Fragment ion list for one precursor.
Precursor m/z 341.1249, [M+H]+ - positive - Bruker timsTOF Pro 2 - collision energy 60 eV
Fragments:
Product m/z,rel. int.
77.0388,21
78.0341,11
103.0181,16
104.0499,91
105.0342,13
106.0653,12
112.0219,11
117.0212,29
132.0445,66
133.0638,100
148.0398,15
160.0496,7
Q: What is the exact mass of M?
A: 340.1172
Q: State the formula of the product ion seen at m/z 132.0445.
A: C8H6NO+
Q: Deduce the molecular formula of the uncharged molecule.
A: C17H16N4O4
Q: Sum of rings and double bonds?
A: 12
Q: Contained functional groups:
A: ester, amide, methoxy, benzene ring
Q: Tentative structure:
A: COC(=O)COc1ccc(NC(=O)c2ccc3c(c2)nnn3C)cc1
